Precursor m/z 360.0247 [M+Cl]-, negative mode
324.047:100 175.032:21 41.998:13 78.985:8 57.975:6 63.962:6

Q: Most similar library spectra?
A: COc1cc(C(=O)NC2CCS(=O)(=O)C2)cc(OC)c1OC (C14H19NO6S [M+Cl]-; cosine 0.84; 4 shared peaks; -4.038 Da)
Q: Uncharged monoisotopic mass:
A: 325.0555
Q: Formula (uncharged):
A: C13H15N3O3S2
Q: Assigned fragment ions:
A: 324.047 C13H14N3O3S2-; 41.998 CNO-
Q: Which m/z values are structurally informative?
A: 41.998 = cyanate
Q: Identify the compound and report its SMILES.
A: c1(NC(=O)NCCS(C)(=O)=O)cc(-c2ccccc2)ns1
Q: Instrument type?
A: Orbitrap ID-X
Q: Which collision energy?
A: stepped or merged NCE 15/20/60
